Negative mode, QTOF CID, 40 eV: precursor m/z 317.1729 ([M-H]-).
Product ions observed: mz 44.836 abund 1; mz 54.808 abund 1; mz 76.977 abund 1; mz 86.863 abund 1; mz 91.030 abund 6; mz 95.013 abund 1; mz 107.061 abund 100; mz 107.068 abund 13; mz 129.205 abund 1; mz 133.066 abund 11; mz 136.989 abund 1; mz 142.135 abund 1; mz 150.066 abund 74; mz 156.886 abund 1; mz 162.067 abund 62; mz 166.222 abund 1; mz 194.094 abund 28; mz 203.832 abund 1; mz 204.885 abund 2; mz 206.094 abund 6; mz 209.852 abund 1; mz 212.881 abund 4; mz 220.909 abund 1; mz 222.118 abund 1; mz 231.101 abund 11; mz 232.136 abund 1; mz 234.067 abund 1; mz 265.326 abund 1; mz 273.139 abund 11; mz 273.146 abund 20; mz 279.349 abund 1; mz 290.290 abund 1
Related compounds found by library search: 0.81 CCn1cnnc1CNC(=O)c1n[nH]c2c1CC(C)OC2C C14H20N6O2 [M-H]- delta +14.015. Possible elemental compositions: C15H22N6O2 (-0.8 ppm), C10H23ClN10 (+1.9 ppm), C17H31ClOS (+5.5 ppm); 23 CHNOPSFCl formulas within 10 ppm. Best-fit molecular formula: C15H22N6O2. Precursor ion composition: C15H21N6O2-. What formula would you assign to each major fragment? 162.067 C8H8N3O-, 150.066 C7H8N3O-, 107.061 C6H7N2-. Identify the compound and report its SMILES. CC1Cc2c(C(=O)NCc3ncnn3C(C)C)n[nH]c2C(C)O1.
